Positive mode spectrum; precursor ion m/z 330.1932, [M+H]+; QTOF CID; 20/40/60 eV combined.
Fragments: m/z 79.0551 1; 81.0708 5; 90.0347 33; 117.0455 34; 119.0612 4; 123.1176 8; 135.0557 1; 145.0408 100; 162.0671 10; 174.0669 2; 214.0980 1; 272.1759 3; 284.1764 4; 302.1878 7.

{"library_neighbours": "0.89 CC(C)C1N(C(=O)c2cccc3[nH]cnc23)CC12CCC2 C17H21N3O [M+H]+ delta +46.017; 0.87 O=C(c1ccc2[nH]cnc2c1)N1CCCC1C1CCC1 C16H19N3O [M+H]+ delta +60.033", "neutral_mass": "329.1852", "formula": "C17H23N5O2", "fragments": "123.1176 C9H15+, 90.0347 C6H4N+, 81.0708 C6H9+", "smiles": "CC1(C)CCC(CCNC(=O)c2cccc(-n3cnnn3)c2)OC1", "name": "N-[2-(5,5-dimethyloxan-2-yl)ethyl]-3-(1H-1,2,3,4-tetrazol-1-yl)benzamide"}
